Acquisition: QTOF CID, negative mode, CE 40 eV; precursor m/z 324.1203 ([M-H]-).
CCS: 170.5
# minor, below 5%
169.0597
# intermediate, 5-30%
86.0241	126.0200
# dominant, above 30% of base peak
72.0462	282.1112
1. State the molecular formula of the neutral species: C14H19N3O6
2. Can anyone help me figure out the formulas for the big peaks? 282.1112 C12H16N3O5-, 86.0241 C3H4NO2-, 72.0462 C3H6NO-
3. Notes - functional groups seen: carboxylic acid, amide, morpholine
4. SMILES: CC(=O)N(CC(=O)O)CC1CN(C(=O)c2cc(C)no2)CCO1
